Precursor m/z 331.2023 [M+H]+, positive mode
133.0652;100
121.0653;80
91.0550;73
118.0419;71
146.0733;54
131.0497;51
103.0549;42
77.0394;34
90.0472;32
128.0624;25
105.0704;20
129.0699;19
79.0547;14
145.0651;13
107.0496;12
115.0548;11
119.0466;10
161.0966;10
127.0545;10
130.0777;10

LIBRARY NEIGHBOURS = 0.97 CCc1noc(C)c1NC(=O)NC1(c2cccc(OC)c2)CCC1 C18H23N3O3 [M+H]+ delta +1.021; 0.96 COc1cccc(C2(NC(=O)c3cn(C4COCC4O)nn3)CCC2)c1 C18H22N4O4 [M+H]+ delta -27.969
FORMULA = C19H26N2O3
FRAGMENTS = 133.0652 C9H9O+; 121.0653 C8H9O+; 91.0550 C7H7+
SMILES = C=CC1OCCC1CNC(=O)NC1(c2cccc(OC)c2)CCC1
INSTRUMENT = Bruker timsTOF Pro 2
COLLISION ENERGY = 60 eV
CCS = 178.2
